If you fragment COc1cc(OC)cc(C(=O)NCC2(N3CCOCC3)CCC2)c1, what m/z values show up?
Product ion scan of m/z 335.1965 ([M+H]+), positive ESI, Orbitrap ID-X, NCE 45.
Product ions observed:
HIGH at m/z 165.0546 [C9H9O3+].
MID at m/z 88.0753 [C4H10NO+] 155.0701.
LOW at m/z 126.0911 [C7H12NO+] 137.0595 [C8H9O2+] 154.1224 [C9H16NO+] 248.1287 [C14H18NO3+].
